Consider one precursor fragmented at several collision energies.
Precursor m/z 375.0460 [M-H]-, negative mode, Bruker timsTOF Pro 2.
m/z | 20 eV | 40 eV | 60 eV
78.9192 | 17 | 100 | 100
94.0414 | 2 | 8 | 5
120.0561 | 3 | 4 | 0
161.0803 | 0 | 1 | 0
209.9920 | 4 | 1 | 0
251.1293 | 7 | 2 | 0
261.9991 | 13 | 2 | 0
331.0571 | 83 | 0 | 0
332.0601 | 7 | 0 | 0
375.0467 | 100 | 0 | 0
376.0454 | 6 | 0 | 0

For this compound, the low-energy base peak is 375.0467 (C16H16BrN4O2-) and the high-energy base peak is 78.9192 (Br-).
1. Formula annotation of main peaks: 331.0571 C15H16BrN4-; 78.9192 Br-
2. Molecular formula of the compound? C16H17BrN4O2
3. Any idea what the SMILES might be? O=C(O)c1ccc(CN2CCN(c3cnccn3)CC2)c(Br)c1
4. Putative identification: 3-bromo-4-{[4-(pyrazin-2-yl)piperazin-1-yl]methyl}benzoic acid
